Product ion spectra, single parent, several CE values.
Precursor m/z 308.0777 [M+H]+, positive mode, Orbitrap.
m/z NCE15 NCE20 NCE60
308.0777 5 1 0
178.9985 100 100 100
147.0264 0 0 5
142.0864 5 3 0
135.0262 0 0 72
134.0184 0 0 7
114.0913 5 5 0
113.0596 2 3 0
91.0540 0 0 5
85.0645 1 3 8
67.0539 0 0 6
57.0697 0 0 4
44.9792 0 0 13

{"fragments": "178.9985 C9H7S2+", "formula": "C15H17NO2S2", "smiles": "O=C(NCc1cc(-c2ccsc2)cs1)C1CCOCC1"}
